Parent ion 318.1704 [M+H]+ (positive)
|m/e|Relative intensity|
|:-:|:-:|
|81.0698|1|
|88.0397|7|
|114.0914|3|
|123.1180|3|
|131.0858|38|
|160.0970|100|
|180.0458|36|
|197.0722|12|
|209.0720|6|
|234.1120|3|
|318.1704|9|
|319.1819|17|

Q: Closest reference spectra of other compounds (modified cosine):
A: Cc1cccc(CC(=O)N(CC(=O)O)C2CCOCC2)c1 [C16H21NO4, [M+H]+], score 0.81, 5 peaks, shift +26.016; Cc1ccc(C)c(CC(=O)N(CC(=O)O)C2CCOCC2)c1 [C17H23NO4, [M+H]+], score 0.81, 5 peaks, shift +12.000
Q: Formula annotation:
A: C18H23NO4
Q: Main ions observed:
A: 234.1120 C13H16NO3+, 180.0458 C12H6NO+, 160.0970 C7H14NO3+, 131.0858 C10H11+, 88.0397 C3H6NO2+
Q: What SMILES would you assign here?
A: O=C(O)CN(C(=O)Cc1ccc2c(c1)CCC2)C1CCOCC1
Q: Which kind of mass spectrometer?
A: Bruker timsTOF Pro 2
Q: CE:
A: 20 eV
Q: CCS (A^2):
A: 179.2
